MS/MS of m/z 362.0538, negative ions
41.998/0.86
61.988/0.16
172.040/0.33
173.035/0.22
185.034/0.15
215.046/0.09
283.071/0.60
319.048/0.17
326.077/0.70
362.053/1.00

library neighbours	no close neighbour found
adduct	[M-H]-
candidate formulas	C7H15F5N3O6P (-2.2 ppm), C20H8F3N3O (-2.4 ppm), C16H14ClN3O5 (-3.1 ppm), C9H13F4N5O4S (-3.7 ppm); 57 CHNOPSFCl formulas within 5 ppm
formula	C16H14ClN3O5
neutral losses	ClH (hydrogen chloride) to 326.077
diagnostic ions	41.998 = cyanate
smiles	O=C(CCl)NCc1cccc2c1C(=O)N(C1CCC(=O)NC1=O)C2=O
name	TNF-alpha-IN-1
instrument	Orbitrap ID-X, MSn scans merged into one pseudo-MS2
collision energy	merged NCE 15/20/40/60
